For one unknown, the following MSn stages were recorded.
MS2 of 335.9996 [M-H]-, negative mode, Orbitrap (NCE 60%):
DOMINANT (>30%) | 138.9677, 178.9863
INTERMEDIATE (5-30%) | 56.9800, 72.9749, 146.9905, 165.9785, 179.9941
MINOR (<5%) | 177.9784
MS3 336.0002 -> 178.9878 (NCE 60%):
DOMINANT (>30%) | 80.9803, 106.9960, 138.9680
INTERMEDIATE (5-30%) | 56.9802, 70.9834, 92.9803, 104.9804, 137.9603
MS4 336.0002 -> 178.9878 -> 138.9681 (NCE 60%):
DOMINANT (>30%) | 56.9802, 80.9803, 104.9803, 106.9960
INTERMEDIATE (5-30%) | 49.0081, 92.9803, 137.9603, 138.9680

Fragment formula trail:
C14H10NO5S2- -(C6H5O5)-> C8H5NS2- -(C2H2N)-> C6H3S2-
1. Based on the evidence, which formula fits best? C14H11NO5S2
2. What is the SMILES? COC(=O)c1sc(-c2cccs2)cc1NC(=O)C=CC(=O)O
